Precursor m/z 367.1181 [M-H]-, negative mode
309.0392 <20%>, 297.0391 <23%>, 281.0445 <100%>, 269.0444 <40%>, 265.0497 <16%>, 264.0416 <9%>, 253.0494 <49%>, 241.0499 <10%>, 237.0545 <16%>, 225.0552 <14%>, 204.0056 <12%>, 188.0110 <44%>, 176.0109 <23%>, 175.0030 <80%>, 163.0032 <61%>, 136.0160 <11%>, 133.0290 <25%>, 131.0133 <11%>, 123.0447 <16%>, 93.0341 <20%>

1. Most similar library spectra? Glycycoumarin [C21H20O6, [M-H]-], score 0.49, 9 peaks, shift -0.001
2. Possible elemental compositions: C21H20O6 (-1.7 ppm), C11H24ClF3N4O2S (-1.9 ppm), C17H17ClN8 (-3.0 ppm), C19H19F3O4 (+5.0 ppm); 56 CHNOPSFCl formulas within 5 ppm
3. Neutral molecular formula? C21H20O6
4. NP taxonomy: Shikimates and Phenylpropanoids; Flavonoids; Flavonols
5. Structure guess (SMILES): COc1ccc(-c2oc3c(CC=C(C)C)c(O)cc(O)c3c(=O)c2O)cc1
6. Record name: Icaritin
7. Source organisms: Epimedium wushanense, Epimedium diphyllum, Epimedium acuminatum
8. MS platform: Orbitrap ID-X
9. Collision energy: NCE 60%
